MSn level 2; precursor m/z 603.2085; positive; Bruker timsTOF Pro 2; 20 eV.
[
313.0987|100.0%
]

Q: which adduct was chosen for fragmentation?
[2M+Na]+
Assigned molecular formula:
C15H18N2O2S
